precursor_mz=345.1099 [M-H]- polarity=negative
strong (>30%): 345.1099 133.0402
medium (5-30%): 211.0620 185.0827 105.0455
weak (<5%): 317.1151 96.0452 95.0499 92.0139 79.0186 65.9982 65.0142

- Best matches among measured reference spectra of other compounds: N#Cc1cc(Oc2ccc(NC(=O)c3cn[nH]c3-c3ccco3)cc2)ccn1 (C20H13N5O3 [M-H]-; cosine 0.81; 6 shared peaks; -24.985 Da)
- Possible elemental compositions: C8H20F2N8OS2 (+0.6 ppm), C12H21F3N2O4S (-0.7 ppm), C18H14N6O2 (-1.9 ppm), C11H19FN8S2 (+3.9 ppm); 42 CHNOPSFCl formulas within 5 ppm
- Write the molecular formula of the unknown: C18H14N6O2
- Can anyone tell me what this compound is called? 5-(furan-2-yl)-N-{4-[(pyrimidin-2-yl)amino]phenyl}-1H-pyrazole-4-carboxamide
- Predicted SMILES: O=C(Nc1ccc(Nc2ncccn2)cc1)c1cn[nH]c1-c1ccco1
- Instrument: Orbitrap ID-X
- Collision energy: merged NCE 20/45/60
